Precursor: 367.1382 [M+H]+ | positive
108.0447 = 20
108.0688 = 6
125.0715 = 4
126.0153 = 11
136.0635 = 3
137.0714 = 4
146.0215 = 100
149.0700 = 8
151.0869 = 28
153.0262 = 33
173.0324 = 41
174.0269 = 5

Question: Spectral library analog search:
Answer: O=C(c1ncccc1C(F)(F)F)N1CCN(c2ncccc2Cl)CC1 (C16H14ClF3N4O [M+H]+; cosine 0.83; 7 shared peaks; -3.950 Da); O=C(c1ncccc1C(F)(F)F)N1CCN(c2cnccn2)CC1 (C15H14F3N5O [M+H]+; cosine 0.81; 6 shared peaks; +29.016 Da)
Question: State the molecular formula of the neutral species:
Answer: C17H17F3N4O2
Question: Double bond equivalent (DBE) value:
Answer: 10
Question: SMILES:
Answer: C1CN(C(=O)c2ncccc2C(F)(F)F)CCN1c1cc(OC)ccn1
Question: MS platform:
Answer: Bruker timsTOF Pro 2
Question: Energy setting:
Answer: 60 eV
Question: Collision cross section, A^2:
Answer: 174.9
